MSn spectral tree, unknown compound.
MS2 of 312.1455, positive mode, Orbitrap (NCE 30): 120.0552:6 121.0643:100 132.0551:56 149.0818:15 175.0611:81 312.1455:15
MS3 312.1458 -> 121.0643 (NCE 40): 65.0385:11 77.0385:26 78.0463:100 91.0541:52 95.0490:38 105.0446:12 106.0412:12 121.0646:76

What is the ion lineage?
C16H18N5O2+ -(C8H9N5O)-> C8H9O+
- Fragmented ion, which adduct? [M+H]+
- Composition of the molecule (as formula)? C16H17N5O2
- Best-matching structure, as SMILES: COc1ccc(CNC(=O)NCc2nnc3ccccn23)cc1
- Substance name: 1-(4-methoxybenzyl)-3-([1,2,4]triazolo[4,3-a]pyridin-3-ylmethyl)urea
